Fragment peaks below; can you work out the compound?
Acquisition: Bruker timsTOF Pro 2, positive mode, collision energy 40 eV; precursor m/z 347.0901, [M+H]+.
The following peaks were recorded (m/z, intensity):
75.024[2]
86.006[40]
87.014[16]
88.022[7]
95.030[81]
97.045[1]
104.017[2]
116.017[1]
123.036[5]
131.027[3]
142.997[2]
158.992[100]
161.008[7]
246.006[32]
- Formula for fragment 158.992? C6H4FO2S+
- What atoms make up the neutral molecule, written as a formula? C14H19FN2O3S2
- SMILES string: CC(C)(C)NC(=O)C1CSCN1S(=O)(=O)c1cccc(F)c1
